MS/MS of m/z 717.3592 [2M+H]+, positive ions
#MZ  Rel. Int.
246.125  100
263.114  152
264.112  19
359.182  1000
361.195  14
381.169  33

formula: C17H22N6O3
fragments: 359.182 C17H23N6O3+; 263.114 C12H15N4O3+; 246.125 C13H16N3O2+
rdbe: 10
smiles: Cc1c(C2C(C(=O)N(C)Cc3ncon3)CC(=O)N2C2CC2)cnn1C
instrument: Bruker timsTOF Pro 2
collision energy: 20 eV
ccs: 267.9
